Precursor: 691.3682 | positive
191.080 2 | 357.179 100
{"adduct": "[2M+Na]+", "formula": "C18H26N2O4", "smiles": "COC1CC(C(N)=O)N(C(=O)CCOc2ccc(C(C)C)cc2)C1", "name": "(2S,4S)-4-methoxy-1-{3-[4-(propan-2-yl)phenoxy]propanoyl}pyrrolidine-2-carboxamide", "instrument": "Bruker timsTOF Pro 2", "collision_energy": "60 eV", "ccs": "259.0"}
